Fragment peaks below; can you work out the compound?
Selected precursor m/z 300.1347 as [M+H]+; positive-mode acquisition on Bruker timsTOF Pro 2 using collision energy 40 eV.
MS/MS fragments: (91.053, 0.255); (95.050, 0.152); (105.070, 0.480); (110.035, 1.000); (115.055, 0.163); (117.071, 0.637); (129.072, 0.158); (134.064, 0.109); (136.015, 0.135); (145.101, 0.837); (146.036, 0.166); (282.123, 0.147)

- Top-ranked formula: C16H17N3O3
- Annotated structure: [nH]1nc(NC(=O)C2CC(C)(c3ccccc3)C2)cc1C(=O)O
- Known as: 3-(3-methyl-3-phenylcyclobutaneamido)-1H-pyrazole-5-carboxylic acid
